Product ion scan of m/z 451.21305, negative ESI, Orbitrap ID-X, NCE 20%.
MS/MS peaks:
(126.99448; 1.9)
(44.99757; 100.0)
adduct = [M+HCOO]-
neutral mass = 406.2151
candidate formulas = C19H30N6O2S (-0.6 ppm), C17H24F2N10 (-1.2 ppm), C14H30F4N6OS (+2.6 ppm); 44 CHNOPSFCl formulas within 5 ppm
formula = C19H30N6O2S
groups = sulfonamide
smiles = CN(C1CN(c2ccc3nnc(C(C)(C)C)n3n2)C1)S(=O)(=O)C1CCCCC1
